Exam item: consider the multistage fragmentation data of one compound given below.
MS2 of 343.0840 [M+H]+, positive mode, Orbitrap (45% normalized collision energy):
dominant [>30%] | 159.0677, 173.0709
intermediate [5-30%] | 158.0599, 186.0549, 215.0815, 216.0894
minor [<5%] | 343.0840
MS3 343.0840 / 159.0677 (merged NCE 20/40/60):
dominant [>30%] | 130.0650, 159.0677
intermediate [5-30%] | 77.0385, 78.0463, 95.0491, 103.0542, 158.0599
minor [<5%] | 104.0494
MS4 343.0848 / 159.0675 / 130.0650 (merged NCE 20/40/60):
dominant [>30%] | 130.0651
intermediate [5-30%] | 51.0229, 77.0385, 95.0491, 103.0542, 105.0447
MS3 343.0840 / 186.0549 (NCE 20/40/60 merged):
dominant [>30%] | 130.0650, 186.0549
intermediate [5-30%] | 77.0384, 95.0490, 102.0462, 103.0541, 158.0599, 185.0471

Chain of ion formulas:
C18H16ClN2O3+, minus C7H8ClNO gives C11H8NO2+
formula	C18H15ClN2O3
smiles	O=C(COc1ccc(Cl)cc1)NCc1cncc(-c2ccco2)c1
